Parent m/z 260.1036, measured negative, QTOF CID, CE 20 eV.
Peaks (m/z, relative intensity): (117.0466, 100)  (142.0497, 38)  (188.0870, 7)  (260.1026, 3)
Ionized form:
[M-H]-
Empirical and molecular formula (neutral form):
C13H15N3O3
Predicted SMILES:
O=C(O)CCNC(=O)CCn1cnc2ccccc21
Substance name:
3-[3-(1H-1,3-benzodiazol-1-yl)propanamido]propanoic acid
